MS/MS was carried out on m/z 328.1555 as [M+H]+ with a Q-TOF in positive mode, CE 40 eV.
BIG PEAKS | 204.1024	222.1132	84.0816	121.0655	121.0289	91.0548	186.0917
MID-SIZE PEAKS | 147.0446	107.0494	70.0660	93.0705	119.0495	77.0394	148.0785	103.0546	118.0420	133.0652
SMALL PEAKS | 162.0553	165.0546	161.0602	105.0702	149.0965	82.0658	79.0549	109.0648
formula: C19H21NO4
fragments: 222.1132 C12H16NO3+; 204.1024 C12H14NO2+; 84.0816 C5H10N+
smiles: CC1COc2ccccc2CN1CCOc1cccc(C(=O)O)c1
